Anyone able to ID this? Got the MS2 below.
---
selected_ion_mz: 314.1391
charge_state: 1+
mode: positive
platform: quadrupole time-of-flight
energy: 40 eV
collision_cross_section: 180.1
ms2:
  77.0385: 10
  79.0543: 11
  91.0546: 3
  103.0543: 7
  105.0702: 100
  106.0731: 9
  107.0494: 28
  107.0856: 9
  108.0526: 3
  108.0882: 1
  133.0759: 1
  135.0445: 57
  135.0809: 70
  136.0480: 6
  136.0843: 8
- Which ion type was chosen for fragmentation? [M+H]+
- Identify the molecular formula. C18H19NO4
- Any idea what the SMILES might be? COc1ccc(C)cc1CC(=O)NCc1ccc(C(=O)O)cc1
- Annotated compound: 4-{[2-(2-methoxy-5-methylphenyl)acetamido]methyl}benzoic acid
